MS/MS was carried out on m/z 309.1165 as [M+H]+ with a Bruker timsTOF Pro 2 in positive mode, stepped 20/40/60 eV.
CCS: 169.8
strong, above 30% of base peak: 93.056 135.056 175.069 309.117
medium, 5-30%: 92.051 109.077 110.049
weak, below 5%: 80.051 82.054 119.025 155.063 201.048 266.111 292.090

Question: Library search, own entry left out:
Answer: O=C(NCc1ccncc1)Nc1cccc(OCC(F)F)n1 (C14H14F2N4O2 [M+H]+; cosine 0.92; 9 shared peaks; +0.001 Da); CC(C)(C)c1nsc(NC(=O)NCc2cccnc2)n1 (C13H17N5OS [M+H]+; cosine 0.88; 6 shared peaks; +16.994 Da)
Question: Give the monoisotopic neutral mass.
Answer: 308.1085
Question: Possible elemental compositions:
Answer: C9H17F5N4S (-0.6 ppm), C14H14F2N4O2 (+2.4 ppm), C8H16F4N4O4 (-5.0 ppm); 44 CHNOPSFCl formulas within 10 ppm
Question: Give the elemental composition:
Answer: C14H14F2N4O2
Question: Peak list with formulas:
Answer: 201.048 C8H7F2N2O2+, 175.069 C7H9F2N2O+, 82.054 C4H6N2+
Question: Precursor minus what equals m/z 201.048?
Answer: C6H8N2
Question: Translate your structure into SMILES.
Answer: O=C(NCc1cccnc1)Nc1cccc(OCC(F)F)n1
